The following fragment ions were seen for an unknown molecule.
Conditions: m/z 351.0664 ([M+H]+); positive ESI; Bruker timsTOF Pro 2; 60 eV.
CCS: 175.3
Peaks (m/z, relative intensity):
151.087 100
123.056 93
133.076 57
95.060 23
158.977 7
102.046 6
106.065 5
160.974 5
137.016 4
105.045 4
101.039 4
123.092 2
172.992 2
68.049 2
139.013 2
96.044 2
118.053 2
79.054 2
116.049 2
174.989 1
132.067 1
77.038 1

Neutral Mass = 350.0589
Precursor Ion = C17H17Cl2N2O2+
Fragments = 158.977 C7H5Cl2+; 151.087 C8H11N2O+; 133.076 C8H9N2+; 123.056 C6H7N2O+; 95.060 C5H7N2+
Formula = C17H16Cl2N2O2
Rdbe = 10
Groups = amide, benzene ring, pyridine, aryl chloride
Smiles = O=C(CCc1ccc(Cl)cc1Cl)N1CCCc2cc[nH]c(=O)c21
